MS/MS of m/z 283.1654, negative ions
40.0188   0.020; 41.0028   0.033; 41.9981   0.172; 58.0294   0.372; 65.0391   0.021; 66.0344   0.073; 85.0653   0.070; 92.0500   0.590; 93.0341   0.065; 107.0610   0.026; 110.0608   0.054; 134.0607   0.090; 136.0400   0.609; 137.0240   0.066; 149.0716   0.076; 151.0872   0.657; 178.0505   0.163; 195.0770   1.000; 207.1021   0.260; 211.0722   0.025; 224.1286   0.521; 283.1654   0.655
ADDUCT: [M-H]-
NEUTRAL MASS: 284.1736
FORMULA: C14H24N2O4
DIAGNOSTIC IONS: 41.9981 = cyanate
NAME: Oseltamivir acid
SMILES: C1C(C(=O)O)=CC(OC(CC)CC)C(NC(C)=O)C1N
INSTRUMENT: Orbitrap ID-X
COLLISION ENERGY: merged NCE 15/20/60
